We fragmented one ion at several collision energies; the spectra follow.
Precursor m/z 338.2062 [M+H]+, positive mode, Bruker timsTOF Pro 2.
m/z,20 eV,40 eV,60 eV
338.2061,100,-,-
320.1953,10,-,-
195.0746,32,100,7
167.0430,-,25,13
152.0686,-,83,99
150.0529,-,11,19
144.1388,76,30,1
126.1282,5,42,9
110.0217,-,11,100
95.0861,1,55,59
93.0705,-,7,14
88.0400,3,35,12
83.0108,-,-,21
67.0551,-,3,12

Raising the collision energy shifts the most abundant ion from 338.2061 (C15H27F3N3O2+) to 110.0217 (C3H3F3N+).
Main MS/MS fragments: 195.0746 C7H10F3N2O+; 167.0430 C5H6F3N2O+; 152.0686 C6H9F3N+; 150.0529 C6H7F3N+; 144.1388 C8H18NO+; 126.1282 C8H16N+; 110.0217 C3H3F3N+; 95.0861 C7H11+
Anyone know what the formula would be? C15H26F3N3O2
Translate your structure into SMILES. CN(CC1CCCCC1O)C(=O)NC1CCN(CC(F)(F)F)C1
